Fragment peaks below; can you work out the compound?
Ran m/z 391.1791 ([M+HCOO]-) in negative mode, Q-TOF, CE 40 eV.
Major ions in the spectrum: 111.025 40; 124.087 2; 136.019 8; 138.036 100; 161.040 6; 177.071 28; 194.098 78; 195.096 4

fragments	138.036 C7H5FNO-; 111.025 C6H4FO-
formula	C18H23FN4O2
rdbe	9
smiles	Cc1nn(C)c(C)c1NC(=O)NC1CC(C)(C)Oc2cc(F)ccc21
